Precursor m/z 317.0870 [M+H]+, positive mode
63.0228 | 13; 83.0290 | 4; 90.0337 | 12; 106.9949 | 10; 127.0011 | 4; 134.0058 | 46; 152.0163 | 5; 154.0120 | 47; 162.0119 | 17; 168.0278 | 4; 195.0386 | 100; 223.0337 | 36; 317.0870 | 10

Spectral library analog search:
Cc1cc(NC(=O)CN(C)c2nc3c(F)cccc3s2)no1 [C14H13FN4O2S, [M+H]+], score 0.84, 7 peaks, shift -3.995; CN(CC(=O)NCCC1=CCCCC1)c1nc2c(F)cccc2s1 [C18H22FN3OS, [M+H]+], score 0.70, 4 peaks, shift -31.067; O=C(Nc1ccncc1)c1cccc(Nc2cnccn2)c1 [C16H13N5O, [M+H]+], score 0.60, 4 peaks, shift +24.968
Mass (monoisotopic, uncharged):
316.0794
What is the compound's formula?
C15H13FN4OS
Compute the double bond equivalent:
11
Structure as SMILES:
CN(CC(=O)Nc1cccnc1)c1nc2c(F)cccc2s1
MS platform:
Orbitrap ID-X, MSn scans merged into one pseudo-MS2
Collision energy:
merged NCE 20/30/40/60
